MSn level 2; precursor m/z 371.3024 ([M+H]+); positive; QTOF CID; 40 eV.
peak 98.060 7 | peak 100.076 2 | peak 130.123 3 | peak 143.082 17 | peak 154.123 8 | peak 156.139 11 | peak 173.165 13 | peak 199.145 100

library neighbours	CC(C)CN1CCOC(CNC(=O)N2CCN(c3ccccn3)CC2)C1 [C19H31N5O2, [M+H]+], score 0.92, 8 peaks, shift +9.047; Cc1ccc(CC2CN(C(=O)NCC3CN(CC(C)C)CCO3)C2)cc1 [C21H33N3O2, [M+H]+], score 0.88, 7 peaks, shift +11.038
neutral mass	370.2944
formula	C19H38N4O3
precursor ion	C19H39N4O3+
fragments	199.145 C10H19N2O2+, 173.165 C9H21N2O+, 156.139 C9H18NO+, 154.123 C9H16NO+, 143.082 C6H11N2O2+
smiles	CC(C)CN1CCOC(CNC(=O)NCC2CN(CC(C)C)CCO2)C1
name	1,3-bis({[4-(2-methylpropyl)morpholin-2-yl]methyl})urea
